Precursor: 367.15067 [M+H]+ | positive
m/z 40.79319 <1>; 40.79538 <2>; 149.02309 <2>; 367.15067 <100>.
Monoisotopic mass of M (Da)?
366.1440
Candidate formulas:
C14H23FN2O8 (-1.2 ppm), C18H18N6O3 (-1.8 ppm), C13H26F4N2OS2 (+3.1 ppm); 51 CHNOPSFCl formulas within 5 ppm
What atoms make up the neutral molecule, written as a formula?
C18H18N6O3
Structure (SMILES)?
Cc1nnc2ccc(N3CCN(C(=O)c4ccc5c(c4)OCO5)CC3)nn12
Which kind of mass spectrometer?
Orbitrap ID-X
Which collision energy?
20% (normalized)
